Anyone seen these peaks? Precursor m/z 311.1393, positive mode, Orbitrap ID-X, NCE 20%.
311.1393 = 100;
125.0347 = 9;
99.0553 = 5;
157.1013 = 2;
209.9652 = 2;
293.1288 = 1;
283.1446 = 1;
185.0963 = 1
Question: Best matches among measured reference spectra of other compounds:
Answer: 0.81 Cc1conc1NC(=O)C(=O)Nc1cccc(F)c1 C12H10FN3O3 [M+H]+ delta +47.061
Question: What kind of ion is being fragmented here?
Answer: [M+H]+
Question: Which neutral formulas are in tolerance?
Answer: C18H18N2O3 (+0.9 ppm), C11H18N8OS (-1.3 ppm), C12H24Cl2N4O (-2.2 ppm), C15H19FN2O4 (-2.8 ppm), C15H22ClF3O (+2.9 ppm); 21 CHNOPSFCl formulas within 5 ppm
Question: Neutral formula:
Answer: C18H18N2O3
Question: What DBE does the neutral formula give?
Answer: 11
Question: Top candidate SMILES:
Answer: Cc1cc(N2C(=O)C3CCC(c4ccccc4)CC3C2=O)no1
